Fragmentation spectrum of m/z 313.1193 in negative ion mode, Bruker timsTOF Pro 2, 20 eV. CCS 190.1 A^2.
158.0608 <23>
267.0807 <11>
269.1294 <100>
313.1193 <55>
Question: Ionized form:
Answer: [M-H]-
Question: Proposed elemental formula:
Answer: C17H18N2O4
Question: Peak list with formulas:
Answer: 269.1294 C16H17N2O2-; 158.0608 C10H8NO-
Question: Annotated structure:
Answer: Cc1nc(-c2ccco2)ccc1C(=O)N1CCCC(C(=O)O)C1
